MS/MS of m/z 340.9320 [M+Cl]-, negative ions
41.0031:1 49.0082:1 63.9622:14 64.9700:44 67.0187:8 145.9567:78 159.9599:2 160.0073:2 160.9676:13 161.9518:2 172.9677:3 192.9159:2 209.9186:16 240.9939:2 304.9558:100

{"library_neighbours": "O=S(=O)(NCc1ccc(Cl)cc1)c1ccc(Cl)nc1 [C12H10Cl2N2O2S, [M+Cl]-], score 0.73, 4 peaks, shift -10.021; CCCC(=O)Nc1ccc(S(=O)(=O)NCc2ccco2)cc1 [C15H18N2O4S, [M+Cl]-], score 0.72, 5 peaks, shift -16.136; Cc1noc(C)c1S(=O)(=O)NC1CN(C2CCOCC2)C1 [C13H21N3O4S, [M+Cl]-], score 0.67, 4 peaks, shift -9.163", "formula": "C10H8Cl2N2O3S", "precursor_ion": "C10H8Cl3N2O3S-", "fragments": "304.9558 C10H7Cl2N2O3S-; 209.9186 C5H2Cl2NO2S-; 145.9567 C5H2Cl2N-; 67.0187 C4H3O-; 64.9700 HO2S-; 63.9622 O2S-", "groups": "sulfonamide; pyridine; furan; aryl chloride", "smiles": "O=S(=O)(NCc1ccco1)c1cnc(Cl)c(Cl)c1", "instrument": "Orbitrap ID-X, MSn scans merged into one pseudo-MS2", "collision_energy": "stepped or merged NCE 15/20/40/60"}
